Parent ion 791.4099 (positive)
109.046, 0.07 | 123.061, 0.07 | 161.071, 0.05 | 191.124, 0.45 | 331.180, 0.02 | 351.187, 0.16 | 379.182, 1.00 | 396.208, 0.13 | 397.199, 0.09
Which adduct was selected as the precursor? [2M+H]+
So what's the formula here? C23H26FN3O2
Label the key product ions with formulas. 396.208 C23H27FN3O2+, 379.182 C23H24FN2O2+, 351.187 C22H24FN2O+, 191.124 C13H16F+, 161.071 C9H9N2O+, 123.061 C8H8F+
Structure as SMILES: NC(=O)N1CCc2ccc(NC(=O)C3(Cc4cccc(F)c4)CCCCC3)cc21
Which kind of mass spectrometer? Bruker timsTOF Pro 2
Which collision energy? 60 eV
Collision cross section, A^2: 277.0
